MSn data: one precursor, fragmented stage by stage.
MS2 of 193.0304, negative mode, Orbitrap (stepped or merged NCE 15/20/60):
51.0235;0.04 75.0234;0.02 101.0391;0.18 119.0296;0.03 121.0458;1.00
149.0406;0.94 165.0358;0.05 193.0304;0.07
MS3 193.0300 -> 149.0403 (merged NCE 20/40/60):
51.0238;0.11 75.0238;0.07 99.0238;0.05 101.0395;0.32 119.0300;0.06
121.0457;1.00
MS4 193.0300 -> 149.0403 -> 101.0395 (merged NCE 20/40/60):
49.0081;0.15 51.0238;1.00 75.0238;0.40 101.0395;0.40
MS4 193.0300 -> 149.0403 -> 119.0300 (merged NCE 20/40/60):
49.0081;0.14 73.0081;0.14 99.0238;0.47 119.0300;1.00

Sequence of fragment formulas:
C10H6FO3- -(CO2)-> C9H6FO- -(CHFO)-> C8H5-
C10H6FO3- -(CO2)-> C9H6FO- -(CH2O)-> C8H4F-
1. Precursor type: [M-H]-
2. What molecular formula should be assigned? C10H7FO3
3. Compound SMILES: Cc1c(C(=O)O)oc2c(F)cccc12
